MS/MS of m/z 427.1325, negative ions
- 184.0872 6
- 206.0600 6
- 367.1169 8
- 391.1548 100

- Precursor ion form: [M+Cl]-
- Which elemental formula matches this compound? C25H20N4O
- State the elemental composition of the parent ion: C25H20ClN4O-
- Product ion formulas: 391.1548 C25H19N4O-, 206.0600 C14H8NO-, 184.0872 C11H10N3-
- NEUTRAL_LOSSES: ClH (hydrogen chloride) to 391.1548
- Compound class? Benzenoids / Fluorenes
- Structure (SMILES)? c1cccc(-c2nc(C)ncc2NC(=O)NC2c3ccccc3-c3ccccc32)c1
- Identify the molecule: TrkA-IN-1
- Instrument: Orbitrap ID-X
- CE: NCE 15%
